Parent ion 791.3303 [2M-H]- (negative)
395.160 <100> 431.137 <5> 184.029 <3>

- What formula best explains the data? C22H24N2O5
- SMILES: CCOc1ccccc1N1CC(C(=O)N2CCOc3cc(O)ccc3C2)CC1=O
- Instrument: Bruker timsTOF Pro 2
- CE: 20 eV
- Collision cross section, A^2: 264.0
